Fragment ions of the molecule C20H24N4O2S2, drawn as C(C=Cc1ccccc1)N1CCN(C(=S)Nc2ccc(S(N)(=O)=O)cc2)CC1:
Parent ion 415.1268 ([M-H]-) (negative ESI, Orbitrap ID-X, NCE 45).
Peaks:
+++ [> 30 %]: 415.1247	212.9792	186.9763	57.9755 | ++ [5–30 %]: 297.0473	282.0365	242.0057	197.9684	196.0182	181.0074	171.0232	149.0177	123.0147	117.0457	77.9653 | + [≤ 5 %]: 336.1524	256.0210	187.9839	134.0069	79.9810
